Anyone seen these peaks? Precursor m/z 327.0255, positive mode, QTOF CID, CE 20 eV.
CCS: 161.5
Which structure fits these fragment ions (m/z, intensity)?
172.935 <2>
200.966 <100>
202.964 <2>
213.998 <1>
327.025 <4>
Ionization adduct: [M+H]+. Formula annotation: C12H12BrFN4O. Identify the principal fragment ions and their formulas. 200.966 C6H6BrN2O+. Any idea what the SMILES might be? CCn1cc(Br)c(C(=O)N(C)c2ncccc2F)n1. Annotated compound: 4-bromo-1-ethyl-N-(3-fluoropyridin-2-yl)-N-methyl-1H-pyrazole-3-carboxamide.
